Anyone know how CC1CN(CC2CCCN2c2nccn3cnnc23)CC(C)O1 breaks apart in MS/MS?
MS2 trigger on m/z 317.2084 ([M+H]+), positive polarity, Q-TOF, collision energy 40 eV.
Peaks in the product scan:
  mass/charge Abundance [%]           Ion
      202.109           100     C10H12N5+
      148.062            15       C6H6N5+
      174.078            11       C8H8N5+
      121.051             5       C5H5N4+
      160.062             4       C7H6N5+
      136.062             3       C5H6N5+
      175.098             2
